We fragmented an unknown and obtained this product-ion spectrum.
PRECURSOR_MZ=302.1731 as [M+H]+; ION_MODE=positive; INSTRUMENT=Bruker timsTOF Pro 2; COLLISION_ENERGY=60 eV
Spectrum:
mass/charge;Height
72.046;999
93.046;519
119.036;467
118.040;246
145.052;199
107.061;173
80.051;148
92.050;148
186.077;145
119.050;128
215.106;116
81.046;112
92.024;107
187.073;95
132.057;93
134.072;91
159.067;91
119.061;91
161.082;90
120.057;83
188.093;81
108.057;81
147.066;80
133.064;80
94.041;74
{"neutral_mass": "301.1651", "fragments": "118.040 C6H4N3+, 93.046 C5H5N2+, 72.046 C3H6NO+", "formula": "C14H19N7O", "rdbe": "9", "name": "N,N-dimethyl-4-[6-(1H-pyrazol-1-yl)pyrazin-2-yl]piperazine-1-carboxamide", "smiles": "CN(C)C(=O)N1CCN(c2cncc(-n3cccn3)n2)CC1"}
